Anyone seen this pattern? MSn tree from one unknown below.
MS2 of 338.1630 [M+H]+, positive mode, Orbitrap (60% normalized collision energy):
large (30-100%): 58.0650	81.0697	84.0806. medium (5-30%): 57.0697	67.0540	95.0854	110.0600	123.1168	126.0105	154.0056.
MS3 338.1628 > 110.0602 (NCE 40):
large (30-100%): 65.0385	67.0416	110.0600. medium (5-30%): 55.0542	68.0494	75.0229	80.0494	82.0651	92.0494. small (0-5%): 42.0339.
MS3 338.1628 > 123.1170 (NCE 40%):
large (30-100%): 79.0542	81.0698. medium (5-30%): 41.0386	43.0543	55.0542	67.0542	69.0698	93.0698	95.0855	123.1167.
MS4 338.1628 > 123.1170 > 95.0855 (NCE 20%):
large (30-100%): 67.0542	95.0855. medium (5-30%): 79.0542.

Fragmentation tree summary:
C17H25ClN3O2+ -(C11H17ClN2O)-> C6H8NO+
C17H25ClN3O2+ -(C8H10ClN3O2)-> C9H15+ -(C2H4)-> C7H11+
{"formula": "C17H24ClN3O2", "class": "Amino acids, peptides, and analogues", "smiles": "CC1(C)CC(NC(=O)C(=O)Nc2ccc(Cl)cc2)CC(C)(C)N1"}
